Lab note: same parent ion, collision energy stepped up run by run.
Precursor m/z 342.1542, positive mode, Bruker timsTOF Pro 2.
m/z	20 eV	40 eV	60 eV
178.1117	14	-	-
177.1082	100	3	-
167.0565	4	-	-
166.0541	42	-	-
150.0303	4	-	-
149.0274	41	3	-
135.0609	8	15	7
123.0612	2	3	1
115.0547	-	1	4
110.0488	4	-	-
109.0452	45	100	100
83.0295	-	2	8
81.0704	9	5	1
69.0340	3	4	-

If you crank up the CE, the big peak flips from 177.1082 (C12H14F+) to 109.0452 (C7H6F+).
Precursor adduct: [M+H]+
Determine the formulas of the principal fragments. 177.1082 C12H14F+; 166.0541 C5H12NO3S+; 149.0274 C5H9O3S+; 135.0609 C9H8F+; 109.0452 C7H6F+
What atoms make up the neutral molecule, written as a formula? C17H24FNO3S
Translate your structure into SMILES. CC(CS(C)(=O)=O)C(=O)NC(c1ccccc1F)C1CCCC1
